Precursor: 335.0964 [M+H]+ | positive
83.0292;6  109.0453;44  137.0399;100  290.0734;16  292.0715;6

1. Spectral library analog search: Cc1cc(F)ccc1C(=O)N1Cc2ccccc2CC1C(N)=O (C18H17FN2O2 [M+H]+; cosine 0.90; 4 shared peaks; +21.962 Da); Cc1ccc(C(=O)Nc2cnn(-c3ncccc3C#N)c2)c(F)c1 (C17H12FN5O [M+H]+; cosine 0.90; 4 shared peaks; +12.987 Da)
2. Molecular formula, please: C17H16ClFN2O2
3. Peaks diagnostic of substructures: 109.0453 = fluorobenzyl
4. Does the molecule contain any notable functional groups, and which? amide; benzene ring; aryl fluoride; aryl chloride
5. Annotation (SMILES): Cc1ccc(F)cc1C(=O)NC(C)(C(N)=O)c1cccc(Cl)c1
6. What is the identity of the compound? 2-(3-chlorophenyl)-2-[(5-fluoro-2-methylphenyl)formamido]propanamide
7. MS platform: Bruker timsTOF Pro 2
8. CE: 20/40/60 eV combined
9. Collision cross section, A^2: 248.0
